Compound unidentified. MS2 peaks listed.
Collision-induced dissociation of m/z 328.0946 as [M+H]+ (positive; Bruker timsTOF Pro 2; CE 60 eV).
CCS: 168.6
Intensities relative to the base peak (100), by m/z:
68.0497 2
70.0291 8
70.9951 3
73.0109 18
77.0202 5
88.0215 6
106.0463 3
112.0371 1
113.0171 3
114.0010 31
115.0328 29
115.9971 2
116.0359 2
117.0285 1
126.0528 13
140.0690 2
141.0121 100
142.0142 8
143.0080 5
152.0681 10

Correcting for [M+H]+, the parent compound comes out at 328.0946 - 1.0073 = 327.0873 Da.
Only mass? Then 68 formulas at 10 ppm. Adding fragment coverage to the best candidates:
C11H16F3N3O3S +2.7 ppm, 100%
C13H17N3O5S -4.8 ppm, 100%
C9H13F4N7S -4.9 ppm, 100%
The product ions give C11H16F3N3O3S and C13H17N3O5S the same support; formula: C11H16F3N3O3S (+2.7 ppm, RDBE 4).
Explaining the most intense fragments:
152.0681 C6H9F3N+, loss of C5H8N2O3S
141.0121 C5H5N2OS+, loss of C6H12F3NO2
126.0528 C4H7F3N+, loss of C7H10N2O3S
115.0328 C4H7N2S+, loss of C7H10F3NO3
113.0171 C4H5N2S+, loss of C7H12F3NO3
77.0202 C3H3F2+, loss of C8H14FN3O3S
70.0291 C3H4NO+, loss of C8H13F3N2O2S
Identity: 3-[(2S)-2,3-dihydroxypropyl]-1-(4-methyl-1,3-thiazol-2-yl)-3-(3,3,3-trifluoropropyl)urea, C11H16F3N3O3S, structure Cc1csc(NC(=O)N(CCC(F)(F)F)CC(O)CO)n1.
